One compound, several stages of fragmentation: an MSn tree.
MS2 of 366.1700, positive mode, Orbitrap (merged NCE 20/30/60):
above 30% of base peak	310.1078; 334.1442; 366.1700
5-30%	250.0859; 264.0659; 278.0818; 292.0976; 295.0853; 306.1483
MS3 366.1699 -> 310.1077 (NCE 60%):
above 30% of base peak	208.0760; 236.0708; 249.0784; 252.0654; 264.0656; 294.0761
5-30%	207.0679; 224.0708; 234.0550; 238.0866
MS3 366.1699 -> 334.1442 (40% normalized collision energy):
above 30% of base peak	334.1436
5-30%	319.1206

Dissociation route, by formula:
C22H24NO4+ -(C4H8)-> C18H16NO4+
C22H24NO4+ -(CH4O)-> C21H20NO3+
Q: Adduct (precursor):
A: [M+H-H2O]+
Q: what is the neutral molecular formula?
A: C22H25NO5
Q: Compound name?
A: peniprequinolone
Q: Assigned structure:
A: COc1ccc(C2(O)c3c(ccc(CC=C(C)C)c3O)NC(=O)C2OC)cc1
